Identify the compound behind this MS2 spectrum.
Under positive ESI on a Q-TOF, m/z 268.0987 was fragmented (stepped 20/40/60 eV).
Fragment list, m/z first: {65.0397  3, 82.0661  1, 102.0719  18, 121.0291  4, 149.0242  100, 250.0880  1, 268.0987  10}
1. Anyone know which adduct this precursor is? [M+H]+
2. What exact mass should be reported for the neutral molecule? 267.0907
3. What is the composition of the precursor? C13H15FNO4+
4. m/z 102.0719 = C5H9FN+
5. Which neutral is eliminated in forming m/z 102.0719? C8H6O4
6. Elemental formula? C13H14FNO4
7. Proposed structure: C(=O)(c1cccc2c1OCO2)N1CC(F)CC1CO
